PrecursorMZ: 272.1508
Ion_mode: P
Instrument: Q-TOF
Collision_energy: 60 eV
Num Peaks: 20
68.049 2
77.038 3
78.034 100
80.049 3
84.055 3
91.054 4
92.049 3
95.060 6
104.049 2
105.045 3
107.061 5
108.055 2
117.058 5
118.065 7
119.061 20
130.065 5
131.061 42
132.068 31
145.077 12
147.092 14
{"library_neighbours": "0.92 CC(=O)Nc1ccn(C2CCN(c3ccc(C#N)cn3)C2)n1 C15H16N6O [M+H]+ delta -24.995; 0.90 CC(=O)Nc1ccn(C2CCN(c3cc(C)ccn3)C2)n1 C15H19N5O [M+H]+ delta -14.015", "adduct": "[M+H]+", "candidate_formulas": "C14H17N5O (+0.8 ppm), C9H17F4N5 (+5.6 ppm), C11H23F2NO2S (+6.5 ppm); 14 CHNOPSFCl formulas within 10 ppm", "formula": "C14H17N5O", "smiles": "CC(=O)Nc1ccn(C2CCN(c3ccccn3)C2)n1"}
